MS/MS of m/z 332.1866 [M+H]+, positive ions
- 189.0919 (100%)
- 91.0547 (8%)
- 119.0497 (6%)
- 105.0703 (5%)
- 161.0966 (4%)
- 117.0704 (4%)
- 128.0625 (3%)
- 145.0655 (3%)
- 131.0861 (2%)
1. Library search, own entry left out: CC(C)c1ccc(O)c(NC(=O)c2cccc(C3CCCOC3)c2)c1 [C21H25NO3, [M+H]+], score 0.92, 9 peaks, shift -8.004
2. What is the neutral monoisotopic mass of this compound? 331.1784
3. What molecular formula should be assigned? C19H25NO4
4. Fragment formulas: 189.0919 C12H13O2+; 161.0966 C11H13O+; 119.0497 C8H7O+; 105.0703 C8H9+; 91.0547 C7H7+
5. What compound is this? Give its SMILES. CCOC(=O)C1CCCN1C(=O)c1cccc(C2CCCOC2)c1
6. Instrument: Bruker timsTOF Pro 2
7. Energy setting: 40 eV
8. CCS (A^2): 182.4
